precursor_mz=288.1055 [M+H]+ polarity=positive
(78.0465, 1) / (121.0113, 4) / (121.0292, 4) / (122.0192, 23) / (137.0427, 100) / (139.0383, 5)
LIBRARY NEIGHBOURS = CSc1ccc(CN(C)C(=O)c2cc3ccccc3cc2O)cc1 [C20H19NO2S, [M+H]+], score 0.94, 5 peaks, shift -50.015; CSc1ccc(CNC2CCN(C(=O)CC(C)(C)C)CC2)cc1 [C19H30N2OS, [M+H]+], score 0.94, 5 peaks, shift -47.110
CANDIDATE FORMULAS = C16H17NO2S (+0.8 ppm), C9H17N7S2 (-1.6 ppm), C13H18FNO3S (-3.2 ppm), C11H18ClN5S (+3.8 ppm), C8H22ClN5S2 (-8.0 ppm); 32 CHNOPSFCl formulas within 10 ppm
FORMULA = C16H17NO2S
PRECURSOR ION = C16H18NO2S+
GROUPS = amide, phenol, thioether, benzene ring
SMILES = CSc1ccc(CN(C)C(=O)c2ccccc2O)cc1
NAME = 2-hydroxy-N-methyl-N-{[4-(methylsulfanyl)phenyl]methyl}benzamide
INSTRUMENT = Bruker timsTOF Pro 2
COLLISION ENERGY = 40 eV
CCS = 168.9
